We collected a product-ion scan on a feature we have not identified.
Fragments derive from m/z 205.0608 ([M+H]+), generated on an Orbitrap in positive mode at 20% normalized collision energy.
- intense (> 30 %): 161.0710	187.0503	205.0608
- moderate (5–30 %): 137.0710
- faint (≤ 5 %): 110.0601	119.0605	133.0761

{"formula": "C10H8N2O3", "smiles": "Cc1ccn2c(=O)c(C(=O)O)cnc2c1"}
